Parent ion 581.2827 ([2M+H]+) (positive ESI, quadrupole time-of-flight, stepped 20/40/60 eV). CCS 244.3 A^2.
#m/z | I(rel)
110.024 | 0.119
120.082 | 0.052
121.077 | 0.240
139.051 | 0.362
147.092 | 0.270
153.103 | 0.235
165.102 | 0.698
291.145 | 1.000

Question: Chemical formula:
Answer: C14H18N4O3
Question: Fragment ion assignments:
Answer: 291.145 C14H19N4O3+, 165.102 C9H13N2O+, 139.051 C6H7N2O2+
Question: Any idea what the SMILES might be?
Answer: Cc1ocnc1C(=O)NCC1CCCOC1c1cn[nH]c1
Question: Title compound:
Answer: rac-5-methyl-N-{[(2R,3S)-2-(1H-pyrazol-4-yl)oxan-3-yl]methyl}-1,3-oxazole-4-carboxamide
